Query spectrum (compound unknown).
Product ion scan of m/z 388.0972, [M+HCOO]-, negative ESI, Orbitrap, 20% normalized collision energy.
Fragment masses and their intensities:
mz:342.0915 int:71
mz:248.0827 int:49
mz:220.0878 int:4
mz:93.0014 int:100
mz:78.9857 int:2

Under [M+HCOO]-, neutral M equals 388.0972 - 44.9982 = 343.0990 Da.
Formula: C17H17N3O3S, -0.2 ppm, RDBE 11 (one of 40 candidates at 5 ppm).
Breaking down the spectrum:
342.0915 C17H16N3O3S-, loss of formic acid from the adduct (CH2O2)
248.0827 C15H10N3O-, loss of C3H8O4S
220.0878 C14H10N3-, loss of C4H8O5S
93.0014 C2H5O2S-, loss of C16H13N3O3
Fragmentation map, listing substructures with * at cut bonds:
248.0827 *C(=O)NCc1ccc(-n2cnc3ccccc32)cc1
220.0878 *NCc1ccc(-n2cnc3ccccc32)cc1
93.0014 *CS(C)(=O)=O
Compound: c1cc(CNC(=O)CS(C)(=O)=O)ccc1-n1cnc2ccccc21; Formula: C17H17N3O3S
